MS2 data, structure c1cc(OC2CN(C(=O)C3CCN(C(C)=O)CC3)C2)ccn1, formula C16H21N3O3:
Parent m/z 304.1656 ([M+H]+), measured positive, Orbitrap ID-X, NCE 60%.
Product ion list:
major: 112.075 96.044 84.080 | moderate: 126.091 94.065 56.049 | minor: 72.044 154.086 111.091 68.049 153.102
